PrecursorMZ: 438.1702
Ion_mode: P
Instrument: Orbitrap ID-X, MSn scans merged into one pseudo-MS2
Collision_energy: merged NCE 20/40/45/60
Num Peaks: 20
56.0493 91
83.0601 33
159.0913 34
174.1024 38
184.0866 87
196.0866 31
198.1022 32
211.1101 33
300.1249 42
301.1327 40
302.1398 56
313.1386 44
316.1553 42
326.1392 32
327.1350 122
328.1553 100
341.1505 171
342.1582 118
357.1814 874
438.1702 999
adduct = [M+H]+
neutral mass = 437.1634
candidate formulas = C21H23N7O2S (-1.1 ppm), C16H27N3O11 (-3.7 ppm), C16H33ClFNO7S (-4.8 ppm); 95 CHNOPSFCl formulas within 5 ppm
formula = C21H23N7O2S
fragments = 357.1814 C21H21N6+, 342.1582 C20H18N6+, 341.1505 C20H17N6+, 184.0866 C11H10N3+, 174.1024 C10H12N3+, 159.0913 C10H11N2+
class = Organonitrogen compounds / Amines
smiles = Cc1ccc(Nc2nccc(N(C)c3ccc4c(C)n(C)nc4c3)n2)cc1S(N)(=O)=O
name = Pazopanib
